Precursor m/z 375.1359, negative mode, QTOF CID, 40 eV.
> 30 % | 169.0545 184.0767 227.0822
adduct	[M-H]-
candidate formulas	C22H20N2O4 (+2.3 ppm), C17H20F4N2O3 (+5.8 ppm), C17H18F2N6O2 (-7.3 ppm); 113 CHNOPSFCl formulas within 10 ppm
formula	C22H20N2O4
fragments	227.0822 C13H11N2O2-; 184.0767 C12H10NO-; 169.0545 C11H7NO-
smiles	COc1ccc(-c2cncc(C(=O)NCC(C(=O)O)c3ccccc3)c2)cc1
